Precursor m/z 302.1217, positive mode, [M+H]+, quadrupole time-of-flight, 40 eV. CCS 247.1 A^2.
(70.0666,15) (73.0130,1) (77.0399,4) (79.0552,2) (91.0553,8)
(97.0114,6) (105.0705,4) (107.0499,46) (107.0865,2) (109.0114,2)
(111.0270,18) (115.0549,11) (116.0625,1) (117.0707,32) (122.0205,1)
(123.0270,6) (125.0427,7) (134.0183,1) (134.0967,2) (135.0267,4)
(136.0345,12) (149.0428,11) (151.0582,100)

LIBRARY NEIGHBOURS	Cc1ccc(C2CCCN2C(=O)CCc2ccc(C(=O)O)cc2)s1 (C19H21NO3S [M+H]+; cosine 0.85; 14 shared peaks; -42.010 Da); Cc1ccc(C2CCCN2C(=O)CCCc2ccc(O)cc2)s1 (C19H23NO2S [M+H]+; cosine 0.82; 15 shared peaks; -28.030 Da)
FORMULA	C17H19NO2S
PRECURSOR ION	C17H20NO2S+
DIAGNOSTIC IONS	91.0553 = benzyl/tropylium; 77.0399 = phenyl; 70.0666 = pyrrolinium (proline/pyrrolidine immonium)
SMILES	Cc1ccc(C2CCCN2C(=O)Cc2cccc(O)c2)s1
